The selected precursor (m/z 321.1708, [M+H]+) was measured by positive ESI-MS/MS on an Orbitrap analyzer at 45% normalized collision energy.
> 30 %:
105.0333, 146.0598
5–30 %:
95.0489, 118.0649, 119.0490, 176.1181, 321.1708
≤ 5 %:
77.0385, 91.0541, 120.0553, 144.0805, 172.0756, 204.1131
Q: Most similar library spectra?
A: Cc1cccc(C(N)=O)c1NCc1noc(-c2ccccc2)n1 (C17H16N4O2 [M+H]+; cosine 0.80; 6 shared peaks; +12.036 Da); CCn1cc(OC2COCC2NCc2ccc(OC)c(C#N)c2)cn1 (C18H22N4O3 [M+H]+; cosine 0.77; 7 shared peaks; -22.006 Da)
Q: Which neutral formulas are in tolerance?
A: C15H25FO6 (0.0 ppm), C11H21F5N4O (-0.1 ppm), C19H20N4O (-0.6 ppm); 15 CHNOPSFCl formulas within 5 ppm
Q: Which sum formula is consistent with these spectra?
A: C19H20N4O
Q: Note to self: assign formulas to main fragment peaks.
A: 176.1181 C10H14N3+; 146.0598 C9H8NO+; 118.0649 C8H8N+; 91.0541 C7H7+
Q: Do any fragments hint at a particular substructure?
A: 91.0541 = benzyl/tropylium
Q: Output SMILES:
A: CC(C)(C)c1cn2nc(C(=O)N3Cc4ccccc4C3)ccc2n1
